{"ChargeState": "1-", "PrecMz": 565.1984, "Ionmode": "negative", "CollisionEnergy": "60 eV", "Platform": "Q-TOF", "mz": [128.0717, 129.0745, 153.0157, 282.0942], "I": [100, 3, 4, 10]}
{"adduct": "[2M-H]-", "formula": "C14H15F2NO3", "smiles": "O=C(Cc1ccc(F)c(F)c1)NC1CCCC1C(=O)O"}
